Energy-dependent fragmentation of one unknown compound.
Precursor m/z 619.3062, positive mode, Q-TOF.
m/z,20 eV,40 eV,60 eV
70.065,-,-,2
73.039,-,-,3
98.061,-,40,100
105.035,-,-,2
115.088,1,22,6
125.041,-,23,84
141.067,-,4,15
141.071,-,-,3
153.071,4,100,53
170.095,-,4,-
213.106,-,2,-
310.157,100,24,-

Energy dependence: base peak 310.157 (C15H21FN3O3+) at low CE -> 98.061 (C5H8NO+) at high CE.
{"adduct": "[2M+H]+", "fragments": "310.157 C15H21FN3O3+, 153.071 C9H10FO+, 115.088 C5H11N2O+, 98.061 C5H8NO+", "formula": "C15H20FN3O3", "smiles": "CCOc1ccc(CNC(=O)NC2CC(=O)N(C)C2)cc1F"}
